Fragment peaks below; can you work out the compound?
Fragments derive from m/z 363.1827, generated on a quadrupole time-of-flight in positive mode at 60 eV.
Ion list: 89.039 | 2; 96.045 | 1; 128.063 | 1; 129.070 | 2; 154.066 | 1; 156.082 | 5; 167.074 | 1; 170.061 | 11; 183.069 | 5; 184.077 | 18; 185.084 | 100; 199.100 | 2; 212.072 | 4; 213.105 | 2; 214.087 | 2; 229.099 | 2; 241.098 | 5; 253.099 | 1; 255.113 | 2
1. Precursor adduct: [M+H]+
2. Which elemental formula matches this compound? C21H22N4O2
3. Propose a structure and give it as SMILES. Cc1ccc(C(=O)N2CCCC2c2cnn(C)c2)cc1Oc1ccncc1
